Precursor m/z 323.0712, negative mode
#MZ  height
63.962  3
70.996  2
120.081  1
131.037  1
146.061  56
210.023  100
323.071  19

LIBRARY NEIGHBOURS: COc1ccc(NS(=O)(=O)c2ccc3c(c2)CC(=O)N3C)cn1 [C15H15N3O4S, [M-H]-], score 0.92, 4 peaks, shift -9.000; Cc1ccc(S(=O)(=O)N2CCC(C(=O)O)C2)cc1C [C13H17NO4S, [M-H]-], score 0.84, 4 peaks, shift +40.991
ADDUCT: [M-H]-
FORMULA: C14H16N2O5S
FRAGMENTS: 210.023 C9H8NO3S-; 146.061 C9H8NO-
GROUPS: carboxylic acid, lactam, sulfonamide, benzene ring, pyrrolidine
SMILES: CN1C(=O)Cc2cc(S(=O)(=O)N3CCCC3C(=O)O)ccc21
INSTRUMENT: Orbitrap ID-X
COLLISION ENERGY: merged NCE 20/30/60
